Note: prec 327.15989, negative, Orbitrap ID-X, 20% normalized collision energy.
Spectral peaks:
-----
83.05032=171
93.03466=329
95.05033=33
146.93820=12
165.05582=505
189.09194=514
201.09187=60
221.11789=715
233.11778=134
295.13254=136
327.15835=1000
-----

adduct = [M-H]-
neutral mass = 328.1675
precursor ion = C20H23O4-
formula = C20H24O4
class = Linear diarylheptanoids
smiles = COC(CCc1ccc(O)cc1)CC(=O)CCc1ccc(O)cc1
